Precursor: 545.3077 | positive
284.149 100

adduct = [2M+Na]+
neutral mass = 261.1590
formula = C13H19N5O
instrument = Bruker timsTOF Pro 2
collision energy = 20 eV
ccs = 246.3
